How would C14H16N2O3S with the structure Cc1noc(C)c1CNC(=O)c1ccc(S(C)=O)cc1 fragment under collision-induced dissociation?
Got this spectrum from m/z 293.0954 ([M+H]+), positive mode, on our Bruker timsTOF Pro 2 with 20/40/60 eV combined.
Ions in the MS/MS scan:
68.049:156 98.060:184 104.026:115 110.060:410 113.006:155 123.998:140 125.071:109 140.017:313 151.993:314 153.001:327 278.073:999 293.096:643
